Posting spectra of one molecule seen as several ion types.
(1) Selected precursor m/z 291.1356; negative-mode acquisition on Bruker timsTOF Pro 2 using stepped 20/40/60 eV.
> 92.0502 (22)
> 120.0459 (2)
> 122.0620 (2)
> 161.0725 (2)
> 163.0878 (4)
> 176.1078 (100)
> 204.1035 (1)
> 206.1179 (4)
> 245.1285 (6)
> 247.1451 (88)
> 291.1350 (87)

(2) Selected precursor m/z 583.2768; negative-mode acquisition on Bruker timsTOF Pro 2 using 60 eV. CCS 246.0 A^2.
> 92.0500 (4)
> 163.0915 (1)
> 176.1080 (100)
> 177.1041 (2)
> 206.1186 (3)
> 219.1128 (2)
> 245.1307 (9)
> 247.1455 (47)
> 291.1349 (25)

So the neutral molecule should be 292.1429 from 291.1356 as [M-H]-; 292.1420 from 583.2768 as [2M-H]-.
Question: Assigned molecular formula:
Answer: C15H20N2O4
Question: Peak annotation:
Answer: from the [M-H]- precursor, 247.1451 C14H19N2O2-, 245.1285 C14H17N2O2-, 206.1179 C12H16NO2-, 176.1078 C11H14NO-, 92.0502 C6H6N-
Question: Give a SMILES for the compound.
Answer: OC(=O)C(C)NC(=O)c1ccc(NC(=O)CC(C)C)cc1
